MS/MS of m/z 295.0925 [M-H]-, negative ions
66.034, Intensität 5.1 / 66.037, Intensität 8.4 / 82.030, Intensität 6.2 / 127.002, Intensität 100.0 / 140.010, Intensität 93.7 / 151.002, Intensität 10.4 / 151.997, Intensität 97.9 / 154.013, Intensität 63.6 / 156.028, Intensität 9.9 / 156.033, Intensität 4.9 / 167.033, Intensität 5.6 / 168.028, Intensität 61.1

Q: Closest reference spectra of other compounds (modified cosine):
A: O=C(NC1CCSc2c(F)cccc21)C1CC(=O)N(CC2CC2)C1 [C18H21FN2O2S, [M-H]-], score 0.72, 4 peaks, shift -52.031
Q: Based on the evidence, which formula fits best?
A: C14H17FN2O2S
Q: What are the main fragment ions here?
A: 168.028 C8H7FNS-; 154.013 C7H5FNS-; 151.997 C7H3FNS-; 140.010 C7H5FS-; 127.002 C6H4FS-
Q: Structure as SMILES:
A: O=C(NC1CCSc2ccc(F)cc21)C1CC(O)CN1
Q: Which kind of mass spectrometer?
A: Bruker timsTOF Pro 2
Q: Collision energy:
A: 60 eV
Q: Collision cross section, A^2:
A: 166.9
